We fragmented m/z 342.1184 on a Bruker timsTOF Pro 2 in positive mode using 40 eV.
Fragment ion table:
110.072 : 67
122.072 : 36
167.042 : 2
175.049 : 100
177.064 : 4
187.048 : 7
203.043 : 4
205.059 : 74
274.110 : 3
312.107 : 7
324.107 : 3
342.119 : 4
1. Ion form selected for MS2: [M+H]+
2. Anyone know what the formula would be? C14H14F3N5O2
3. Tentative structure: O=C(Cn1nc(C(F)(F)F)c2c1CCOC2)N1CCn2nccc21
